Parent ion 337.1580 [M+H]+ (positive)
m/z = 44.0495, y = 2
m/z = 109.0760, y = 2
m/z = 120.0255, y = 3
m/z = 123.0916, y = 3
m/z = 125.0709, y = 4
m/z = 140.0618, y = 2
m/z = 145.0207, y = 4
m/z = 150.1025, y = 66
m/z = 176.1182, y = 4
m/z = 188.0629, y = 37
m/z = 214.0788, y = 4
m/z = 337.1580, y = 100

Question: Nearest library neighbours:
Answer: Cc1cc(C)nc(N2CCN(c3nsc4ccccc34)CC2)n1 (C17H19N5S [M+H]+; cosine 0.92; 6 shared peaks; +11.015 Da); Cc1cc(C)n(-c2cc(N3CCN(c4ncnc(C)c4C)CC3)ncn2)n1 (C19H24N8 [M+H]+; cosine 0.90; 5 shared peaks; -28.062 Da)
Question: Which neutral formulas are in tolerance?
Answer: C15H18F2N6O (-0.9 ppm), C14H22F6O2 (-5.0 ppm), C18H25O4P (+5.0 ppm); 24 CHNOPSFCl formulas within 5 ppm
Question: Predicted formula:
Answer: C15H18F2N6O
Question: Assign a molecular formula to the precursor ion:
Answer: C15H19F2N6O+
Question: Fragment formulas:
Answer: 214.0788 C9H10F2N3O+; 188.0629 C7H8F2N3O+; 176.1182 C10H14N3+; 150.1025 C8H12N3+; 145.0207 C5H3F2N2O+
Question: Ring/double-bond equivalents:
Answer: 9
Question: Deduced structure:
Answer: Cc1cc(C)nc(N2CCN(c3nc(C(F)F)cc(=O)[nH]3)CC2)n1
Question: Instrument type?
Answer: Orbitrap ID-X
Question: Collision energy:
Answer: merged NCE 20/45/60
